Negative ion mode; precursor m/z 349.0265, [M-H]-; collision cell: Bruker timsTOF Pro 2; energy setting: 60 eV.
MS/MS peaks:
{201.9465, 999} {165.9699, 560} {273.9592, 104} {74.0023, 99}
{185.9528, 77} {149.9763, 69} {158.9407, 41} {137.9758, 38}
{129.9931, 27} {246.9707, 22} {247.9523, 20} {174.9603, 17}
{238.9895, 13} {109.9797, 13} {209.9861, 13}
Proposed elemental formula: C15H12Cl2N4O2
Assigned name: N-(4,5-dichloro-2-hydroxyphenyl)-1,3-dimethyl-1H-pyrazolo[3,4-b]pyridine-5-carboxamide
Proposed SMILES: O=C(Nc1cc(Cl)c(Cl)cc1O)c1cnc2c(c1)c(C)nn2C
